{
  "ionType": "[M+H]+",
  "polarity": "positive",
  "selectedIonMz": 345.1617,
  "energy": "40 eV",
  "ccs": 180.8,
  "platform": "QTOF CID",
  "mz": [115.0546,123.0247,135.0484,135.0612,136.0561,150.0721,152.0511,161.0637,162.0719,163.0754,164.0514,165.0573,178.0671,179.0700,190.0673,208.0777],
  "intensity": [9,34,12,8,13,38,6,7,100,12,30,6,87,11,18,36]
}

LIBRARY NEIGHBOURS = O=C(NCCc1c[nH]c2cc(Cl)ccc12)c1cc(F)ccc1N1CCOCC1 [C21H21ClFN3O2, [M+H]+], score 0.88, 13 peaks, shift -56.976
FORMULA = C19H21FN2O3
PRECURSOR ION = C19H22FN2O3+
FRAGMENTS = 208.0777 C11H11FNO2+; 190.0673 C11H9FNO+; 178.0671 C10H9FNO+; 164.0514 C9H7FNO+; 162.0719 C10H9FN+; 150.0721 C9H9FN+; 136.0561 C8H7FN+; 123.0247 C7H4FO+
SMILES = O=C(NCCOc1ccccc1)c1cc(F)ccc1N1CCOCC1
